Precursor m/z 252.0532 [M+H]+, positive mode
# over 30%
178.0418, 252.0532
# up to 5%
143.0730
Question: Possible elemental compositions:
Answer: C11H10ClN3O2 (-0.9 ppm), C9H6FN5O3 (+1.8 ppm), C5H10F4N3O2P (+5.0 ppm); 12 CHNOPSFCl formulas within 5 ppm
Question: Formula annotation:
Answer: C11H10ClN3O2
Question: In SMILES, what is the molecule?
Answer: Cc1c(CC(=O)O)nnn1-c1cccc(Cl)c1
Question: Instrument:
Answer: Orbitrap ID-X
Question: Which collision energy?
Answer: 20% (normalized)
